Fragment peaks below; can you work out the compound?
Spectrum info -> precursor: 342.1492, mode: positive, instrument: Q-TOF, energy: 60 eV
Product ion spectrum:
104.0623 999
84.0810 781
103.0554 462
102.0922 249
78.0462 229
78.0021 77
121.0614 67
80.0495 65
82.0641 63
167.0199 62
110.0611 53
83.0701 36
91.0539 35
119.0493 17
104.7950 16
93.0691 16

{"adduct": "[M+H]+", "neutral_mass": "341.1409", "formula": "C15H23N3O4S", "groups": "alcohol, sulfonamide, urea, benzene ring, piperidine", "smiles": "CNS(=O)(=O)Cc1ccc(CNC(=O)N2CCC(O)CC2)cc1"}
